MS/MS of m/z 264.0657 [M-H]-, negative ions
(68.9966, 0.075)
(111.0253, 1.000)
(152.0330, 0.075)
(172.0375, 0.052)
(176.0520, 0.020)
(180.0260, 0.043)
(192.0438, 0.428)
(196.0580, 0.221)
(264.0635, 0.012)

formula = C11H11F4NO2
fragments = 196.0580 C10H8F2NO-; 152.0330 C5H5F3NO-; 111.0253 C6H4FO-; 68.9966 CF3-
smiles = c1(F)cccc(OC(C)C(=O)NCC(F)(F)F)c1
instrument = Bruker timsTOF Pro 2
collision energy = 20 eV
ccs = 151.7
